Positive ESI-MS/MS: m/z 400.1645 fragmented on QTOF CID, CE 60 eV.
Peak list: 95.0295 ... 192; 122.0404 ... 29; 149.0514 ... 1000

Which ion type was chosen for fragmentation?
[M+H]+
Which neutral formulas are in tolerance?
C19H21F4N3O2 (+0.6 ppm), C9H19F6N9O2 (+1.6 ppm), C14H30N3O6PS (-5.2 ppm), C11H25N7O7S (+9.0 ppm); 113 CHNOPSFCl formulas within 10 ppm
Which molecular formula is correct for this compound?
C19H21F4N3O2
Structure, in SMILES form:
OC1(CCN2CCC(c3nc(-c4cccc(F)c4)no3)(C(F)(F)F)C2)CCC1
Name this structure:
1-(2-{3-[3-(3-fluorophenyl)-1,2,4-oxadiazol-5-yl]-3-(trifluoromethyl)pyrrolidin-1-yl}ethyl)cyclobutan-1-ol
